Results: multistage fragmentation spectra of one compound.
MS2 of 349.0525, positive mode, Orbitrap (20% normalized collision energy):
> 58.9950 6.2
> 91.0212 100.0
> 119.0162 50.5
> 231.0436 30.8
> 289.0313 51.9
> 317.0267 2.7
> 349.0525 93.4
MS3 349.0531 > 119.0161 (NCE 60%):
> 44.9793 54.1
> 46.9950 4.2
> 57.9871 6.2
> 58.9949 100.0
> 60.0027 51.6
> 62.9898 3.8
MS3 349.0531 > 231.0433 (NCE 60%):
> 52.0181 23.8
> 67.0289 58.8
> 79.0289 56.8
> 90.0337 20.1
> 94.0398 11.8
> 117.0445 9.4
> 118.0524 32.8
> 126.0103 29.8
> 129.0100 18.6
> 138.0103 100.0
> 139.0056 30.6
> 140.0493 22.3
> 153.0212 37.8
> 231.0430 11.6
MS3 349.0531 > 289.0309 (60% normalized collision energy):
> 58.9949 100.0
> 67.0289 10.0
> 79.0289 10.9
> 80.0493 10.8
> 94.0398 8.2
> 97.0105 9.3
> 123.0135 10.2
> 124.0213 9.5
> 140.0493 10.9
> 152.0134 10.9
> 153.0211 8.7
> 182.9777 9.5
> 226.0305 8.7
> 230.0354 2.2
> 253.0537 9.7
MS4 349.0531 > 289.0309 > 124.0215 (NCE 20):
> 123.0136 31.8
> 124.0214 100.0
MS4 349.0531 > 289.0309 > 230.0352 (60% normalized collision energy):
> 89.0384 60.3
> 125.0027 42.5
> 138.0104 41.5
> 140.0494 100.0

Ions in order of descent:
C15H14ClN4O2S+ -(C11H7ClN4)-> C4H7O2S+
C15H14ClN4O2S+ -(C4H6O2S)-> C11H8ClN4+
C15H14ClN4O2S+ -(C2H4O2)-> C13H10ClN4S+ -(C2H3S)-> C11H7ClN4+
adduct: [M+H]+
formula: C15H13ClN4O2S
smiles: COC(=O)C(C)Sc1ccc2nnc(-c3ccc(Cl)cc3)n2n1
